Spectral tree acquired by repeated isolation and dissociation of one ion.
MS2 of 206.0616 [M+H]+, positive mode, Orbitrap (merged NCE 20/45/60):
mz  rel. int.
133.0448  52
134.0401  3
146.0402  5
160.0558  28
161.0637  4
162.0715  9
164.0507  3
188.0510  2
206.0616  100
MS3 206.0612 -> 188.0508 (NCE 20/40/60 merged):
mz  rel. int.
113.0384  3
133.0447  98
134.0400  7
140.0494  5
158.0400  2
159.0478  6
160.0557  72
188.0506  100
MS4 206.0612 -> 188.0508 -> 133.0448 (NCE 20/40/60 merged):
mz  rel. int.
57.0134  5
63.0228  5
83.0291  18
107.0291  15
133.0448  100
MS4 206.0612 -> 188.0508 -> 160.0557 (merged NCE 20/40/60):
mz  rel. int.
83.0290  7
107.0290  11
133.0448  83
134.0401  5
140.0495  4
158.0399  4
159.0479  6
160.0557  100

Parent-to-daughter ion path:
C11H9FNO2+ -(H2O)-> C11H7FNO+ -(C2HNO)-> C9H6F+
C11H9FNO2+ -(H2O)-> C11H7FNO+ -(CO)-> C10H7FN+
{"formula": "C11H8FNO2", "smiles": "Cc1nc2cc(F)ccc2cc1C(=O)O"}
